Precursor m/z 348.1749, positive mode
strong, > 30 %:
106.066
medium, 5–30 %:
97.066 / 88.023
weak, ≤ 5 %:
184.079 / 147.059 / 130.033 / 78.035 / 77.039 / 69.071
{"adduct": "[M+H]+", "neutral_mass": "347.1667", "candidate_formulas": "C26H21N (+0.6 ppm), C18H25N3O2S (+2.5 ppm), C10H21F4N7O2 (-4.8 ppm), C13H23F2N7S (-7.9 ppm); 50 CHNOPSFCl formulas within 10 ppm", "formula": "C18H25N3O2S", "rdbe": "8", "smiles": "c1cnccc1CCN(C)C(=O)C1CSCN1C(=O)C1CCCC1", "instrument": "Bruker timsTOF Pro 2", "collision_energy": "40 eV", "ccs": "178.5"}
